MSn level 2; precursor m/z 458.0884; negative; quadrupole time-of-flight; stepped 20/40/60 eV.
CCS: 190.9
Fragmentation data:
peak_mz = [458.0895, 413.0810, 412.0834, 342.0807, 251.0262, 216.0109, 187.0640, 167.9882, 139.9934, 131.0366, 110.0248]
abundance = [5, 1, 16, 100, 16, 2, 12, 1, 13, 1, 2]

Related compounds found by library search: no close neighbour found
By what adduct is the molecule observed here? [M+HCOO]-
Uncharged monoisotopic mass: 413.0909
Formula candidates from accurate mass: C14H25Cl2F3NO3P (+0.2 ppm), C19H18F3NO4S (-1.6 ppm), C10H26ClFN5O3PS2 (+3.6 ppm), C18H24NO4PS2 (+4.3 ppm), C20H19N3O3S2 (+8.3 ppm); 217 CHNOPSFCl formulas within 10 ppm
Molecular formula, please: C19H18F3NO4S
Which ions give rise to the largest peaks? 412.0834 C19H17F3NO4S-, 342.0807 C18H16NO4S-, 251.0262 C11H9NO4S-, 139.9934 C6H4O2S-
Neutral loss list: CH2O2 (formic acid from the adduct) to 412.0834
Output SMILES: O=C(c1cccc(S(=O)(=O)Cc2ccccc2)c1)N1CCC(O)(C(F)(F)F)C1
